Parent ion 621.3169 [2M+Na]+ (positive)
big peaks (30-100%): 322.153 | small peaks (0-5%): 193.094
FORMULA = C17H21N3O2
FRAGMENTS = 322.153 C17H21N3NaO2+
INSTRUMENT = Bruker timsTOF Pro 2
COLLISION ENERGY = 60 eV
CCS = 237.9
